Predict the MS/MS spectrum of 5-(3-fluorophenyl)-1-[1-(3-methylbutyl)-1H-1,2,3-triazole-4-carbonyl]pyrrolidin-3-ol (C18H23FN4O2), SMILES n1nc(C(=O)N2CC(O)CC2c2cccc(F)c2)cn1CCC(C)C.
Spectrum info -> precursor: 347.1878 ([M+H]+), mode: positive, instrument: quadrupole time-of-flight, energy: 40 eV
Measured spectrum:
intense [>30%]: 98.0973,109.0457 [C7H6F+],135.0598 [C9H8F+],147.0613 [C10H8F+],162.0719 [C10H9FN+],166.0983,186.0721 | moderate [5-30%]: 140.1077
CCS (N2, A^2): 180.7
